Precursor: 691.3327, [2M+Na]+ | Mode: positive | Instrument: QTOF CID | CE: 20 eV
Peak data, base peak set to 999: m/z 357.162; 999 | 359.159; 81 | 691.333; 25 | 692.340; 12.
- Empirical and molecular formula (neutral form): C18H26N2O2S
- What's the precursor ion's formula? C36H52N4NaO4S2+
